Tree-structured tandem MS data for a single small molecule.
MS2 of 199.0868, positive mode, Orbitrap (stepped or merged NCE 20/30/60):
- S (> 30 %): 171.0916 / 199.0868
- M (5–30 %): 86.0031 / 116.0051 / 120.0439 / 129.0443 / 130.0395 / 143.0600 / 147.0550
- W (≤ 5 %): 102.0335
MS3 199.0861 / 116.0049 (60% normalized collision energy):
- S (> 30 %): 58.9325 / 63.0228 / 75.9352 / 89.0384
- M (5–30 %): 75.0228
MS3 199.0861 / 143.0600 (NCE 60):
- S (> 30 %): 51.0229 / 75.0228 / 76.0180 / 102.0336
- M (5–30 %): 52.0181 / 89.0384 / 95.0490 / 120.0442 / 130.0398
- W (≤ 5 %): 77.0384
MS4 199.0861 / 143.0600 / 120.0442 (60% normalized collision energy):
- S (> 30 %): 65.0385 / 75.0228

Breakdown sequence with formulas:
C12H11N2O+, minus C3H4O gives C9H7N2+
1. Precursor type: [M+H-H2O]+
2. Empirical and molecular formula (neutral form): C12H12N2O2
3. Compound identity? 2-methyl-3-(quinoxalin-2-yl)propanoic acid
4. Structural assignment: CC(Cc1cnc2ccccc2n1)C(=O)O
